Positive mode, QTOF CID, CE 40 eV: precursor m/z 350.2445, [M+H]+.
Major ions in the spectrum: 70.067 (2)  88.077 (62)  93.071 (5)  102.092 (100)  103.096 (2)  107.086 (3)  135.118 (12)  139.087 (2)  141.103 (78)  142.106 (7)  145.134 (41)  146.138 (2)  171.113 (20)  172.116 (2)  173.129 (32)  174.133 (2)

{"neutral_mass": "349.2365", "precursor_ion": "C19H32N3O3+", "formula": "C19H31N3O3", "name": "4-(2-methoxyethyl)-3-oxo-N-{tricyclo[5.2.1.0,2,6]decan-8-yl}-1,4-diazepane-1-carboxamide", "smiles": "COCCN1CCCN(C(=O)NC2CC3CC2C2CCCC32)CC1=O"}
